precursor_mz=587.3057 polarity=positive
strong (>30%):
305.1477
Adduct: [2M+Na]+
Neutral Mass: 282.1580
Formula: C14H22N2O4
Precursor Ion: C28H44N4NaO8+
Instrument: Bruker timsTOF Pro 2
Collision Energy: 20 eV
Ccs: 245.8
